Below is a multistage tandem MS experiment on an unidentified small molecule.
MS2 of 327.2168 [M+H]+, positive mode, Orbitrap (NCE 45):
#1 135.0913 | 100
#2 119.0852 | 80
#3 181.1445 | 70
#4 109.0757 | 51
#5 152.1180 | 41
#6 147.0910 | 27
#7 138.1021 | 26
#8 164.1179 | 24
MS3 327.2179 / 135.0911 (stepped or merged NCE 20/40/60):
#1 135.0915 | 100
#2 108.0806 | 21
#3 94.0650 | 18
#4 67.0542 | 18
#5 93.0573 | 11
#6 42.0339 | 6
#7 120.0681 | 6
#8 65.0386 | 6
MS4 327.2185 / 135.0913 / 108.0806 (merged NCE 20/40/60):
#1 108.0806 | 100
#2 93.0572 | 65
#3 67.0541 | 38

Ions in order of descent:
C19H27N4O+, minus C11H16N2O gives C8H11N2+, minus CHN gives C7H10N+
What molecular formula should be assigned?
C19H26N4O
2D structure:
CCc1cccc(CC(=O)NCC2CNCC2c2cncn2C)c1
